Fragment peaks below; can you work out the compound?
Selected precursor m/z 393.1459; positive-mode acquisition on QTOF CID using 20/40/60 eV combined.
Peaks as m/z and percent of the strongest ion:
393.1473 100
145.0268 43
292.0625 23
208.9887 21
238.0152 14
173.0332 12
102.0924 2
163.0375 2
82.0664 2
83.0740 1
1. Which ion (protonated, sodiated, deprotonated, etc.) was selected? [M+H]+
2. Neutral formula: C17H23F3N2O3S
3. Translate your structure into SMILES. CC1CN(C2CCN(S(=O)(=O)c3cccc(C(F)(F)F)c3)CC2)CCO1
